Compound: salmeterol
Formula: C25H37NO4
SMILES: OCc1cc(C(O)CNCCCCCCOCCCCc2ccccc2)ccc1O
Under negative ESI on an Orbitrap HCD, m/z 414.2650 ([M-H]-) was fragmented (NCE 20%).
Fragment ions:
46.0285 23
394.2408 41
396.2558 819
414.2668 999
